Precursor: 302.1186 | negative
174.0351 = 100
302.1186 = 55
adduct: [M-H]-
formula: C12H21N3O4S
fragments: 174.0351 C5H8N3O2S-
smiles: Cc1cnn(C)c1S(=O)(=O)NC(CC(=O)O)C(C)(C)C
instrument: Bruker timsTOF Pro 2
collision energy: 20 eV
ccs: 171.9
